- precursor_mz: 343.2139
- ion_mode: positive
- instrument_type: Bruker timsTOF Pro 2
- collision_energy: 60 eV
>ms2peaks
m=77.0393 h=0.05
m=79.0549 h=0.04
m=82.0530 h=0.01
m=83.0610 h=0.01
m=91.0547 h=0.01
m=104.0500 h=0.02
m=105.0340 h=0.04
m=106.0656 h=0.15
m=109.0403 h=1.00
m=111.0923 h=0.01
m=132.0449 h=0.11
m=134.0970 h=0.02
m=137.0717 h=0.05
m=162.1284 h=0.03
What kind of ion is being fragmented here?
[M+H]+
Monoisotopic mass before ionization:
342.2056
Composition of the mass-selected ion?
C19H27N4O2+
What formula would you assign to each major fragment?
132.0449 C8H6NO+; 109.0403 C5H5N2O+; 106.0656 C7H8N+
Give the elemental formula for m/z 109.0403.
C5H5N2O+
What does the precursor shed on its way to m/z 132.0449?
C11H21N3O
Diagnostic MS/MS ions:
77.0393 = phenyl
Formula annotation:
C19H26N4O2
In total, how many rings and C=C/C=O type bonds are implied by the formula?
9
Structural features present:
amide; benzene ring; pyrazole
Putative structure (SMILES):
CCN(CC)C(=O)C(NC(=O)c1cc(C)nn1CC)c1ccccc1
